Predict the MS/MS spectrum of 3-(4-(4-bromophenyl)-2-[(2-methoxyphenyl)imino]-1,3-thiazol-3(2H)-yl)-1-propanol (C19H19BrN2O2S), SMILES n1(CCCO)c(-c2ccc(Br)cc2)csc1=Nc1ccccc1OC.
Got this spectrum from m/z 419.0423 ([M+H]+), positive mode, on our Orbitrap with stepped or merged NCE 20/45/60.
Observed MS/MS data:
419.0419 (999) [C19H20BrN2O2S+]
360.9997 (358) [C16H14BrN2OS+]
345.9764 (44) [C15H11BrN2OS+]
328.9740 (80) [C15H10BrN2S+]
312.9968 (159)
295.9738 (63) [C12H11BrNOS+]
285.9896 (213)
267.9788 (54)
255.9788 (38)
239.9476 (109)
227.9476 (100)
226.9398 (76)
212.9368 (49)
207.0712 (72)
174.0244 (62) [C9H6N2S+]
165.0241 (196)
163.0448 (64)
149.0291 (348)
134.0183 (110)
132.0442 (49)
